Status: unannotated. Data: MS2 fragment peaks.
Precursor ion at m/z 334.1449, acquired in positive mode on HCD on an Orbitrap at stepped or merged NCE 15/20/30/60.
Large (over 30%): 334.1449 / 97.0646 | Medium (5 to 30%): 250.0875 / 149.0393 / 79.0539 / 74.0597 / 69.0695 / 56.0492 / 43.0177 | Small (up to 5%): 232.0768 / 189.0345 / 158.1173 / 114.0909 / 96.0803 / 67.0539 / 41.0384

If [M+H]+ is correct, the neutral compound is 334.1449 - 1.0073 = 333.1376 Da.
24 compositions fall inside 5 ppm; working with C18H20FNO4 (0.0 ppm; RDBE 9).
The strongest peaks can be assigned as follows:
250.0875 C13H13FNO3+, loss of C5H8O
149.0393 C9H6FO+, loss of C9H15NO3
97.0646 C6H9O+, loss of C12H12FNO3
79.0539 C6H7+, loss of C12H14FNO4
74.0597 C3H8NO+, loss of C15H13FO3
69.0695 C5H9+, loss of C13H12FNO4
43.0177 C2H3O+, loss of C16H18FNO3
For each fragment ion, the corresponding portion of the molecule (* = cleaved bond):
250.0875 *CN(CCO*)C(=O)Cc1coc2cc(F)ccc12
149.0393 *Cc1coc2cc(F)ccc12
97.0646 *CC1(*)CCCOC1
With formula C18H20FNO4, the structure that explains the spectrum is O=C(Cc1coc2cc(F)ccc12)N1CCOC2(CCCOC2)C1.
